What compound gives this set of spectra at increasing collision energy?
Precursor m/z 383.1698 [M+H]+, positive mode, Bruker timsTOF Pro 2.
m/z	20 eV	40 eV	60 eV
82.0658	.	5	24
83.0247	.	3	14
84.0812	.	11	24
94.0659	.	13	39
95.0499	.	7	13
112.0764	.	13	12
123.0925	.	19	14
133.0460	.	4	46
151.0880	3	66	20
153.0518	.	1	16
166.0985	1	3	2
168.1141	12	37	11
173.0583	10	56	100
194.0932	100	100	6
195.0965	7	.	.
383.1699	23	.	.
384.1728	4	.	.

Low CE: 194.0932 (C9H12N3O2+) most intense. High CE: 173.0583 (C9H8F3+) most intense.
Question: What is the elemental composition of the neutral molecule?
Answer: C18H21F3N4O2
Question: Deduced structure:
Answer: Cc1noc(C2CCN(C(=O)NCc3ccc(C(F)(F)F)cc3C)CC2)n1
